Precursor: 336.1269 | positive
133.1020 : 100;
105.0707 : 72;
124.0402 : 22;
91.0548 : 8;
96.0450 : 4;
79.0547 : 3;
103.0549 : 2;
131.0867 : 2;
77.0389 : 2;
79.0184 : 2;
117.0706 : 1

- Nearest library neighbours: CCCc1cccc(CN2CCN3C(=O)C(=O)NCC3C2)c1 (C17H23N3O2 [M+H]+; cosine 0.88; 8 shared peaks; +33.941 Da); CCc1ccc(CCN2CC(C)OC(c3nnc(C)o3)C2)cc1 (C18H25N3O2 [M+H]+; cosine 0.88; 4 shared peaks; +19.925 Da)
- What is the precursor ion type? [M+H]+
- Formula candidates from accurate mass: C17H21NO4S (+1.5 ppm), C14H22FNO5S (-1.9 ppm), C19H23Cl2N (-3.4 ppm), C17H18FNO5 (+8.1 ppm); 59 CHNOPSFCl formulas within 10 ppm
- Anyone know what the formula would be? C17H21NO4S
- Precursor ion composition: C17H22NO4S+
- Which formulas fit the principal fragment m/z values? 133.1020 C10H13+, 124.0402 C6H6NO2+, 105.0707 C8H9+, 96.0450 C5H6NO+, 91.0548 C7H7+
- Diagnostic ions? 91.0548 = benzyl/tropylium; 77.0389 = phenyl
- Tentative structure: c1cc(CS(C)(=O)=O)oc1C(=O)NC(C)c1ccc(CC)cc1
- Library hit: N-[1-(4-ethylphenyl)ethyl]-5-(methanesulfonylmethyl)furan-2-carboxamide
- Which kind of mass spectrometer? Bruker timsTOF Pro 2
- Which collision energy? 40 eV
- Collision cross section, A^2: 182.6
